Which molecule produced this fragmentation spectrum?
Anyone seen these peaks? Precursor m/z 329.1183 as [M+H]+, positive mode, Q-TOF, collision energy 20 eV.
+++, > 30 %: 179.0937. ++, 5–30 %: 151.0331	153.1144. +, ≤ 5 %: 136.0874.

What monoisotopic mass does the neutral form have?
328.1106
Identify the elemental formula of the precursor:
C15H17N6OS+
Which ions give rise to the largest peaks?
179.0937 C8H11N4O+, 153.1144 C7H13N4+, 151.0331 C7H7N2S+
What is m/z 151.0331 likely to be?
C7H7N2S+
Which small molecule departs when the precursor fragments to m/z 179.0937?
C7H6N2S
Elemental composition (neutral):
C15H16N6OS
Double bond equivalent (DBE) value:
11
What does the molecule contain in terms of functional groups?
urea; benzene ring; thiazole
Inferred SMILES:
Cc1nnc(CNC(=O)Nc2nc3ccccc3s2)n1C1CC1
What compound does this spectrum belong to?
1-(1,3-benzothiazol-2-yl)-3-[(4-cyclopropyl-5-methyl-4H-1,2,4-triazol-3-yl)methyl]urea
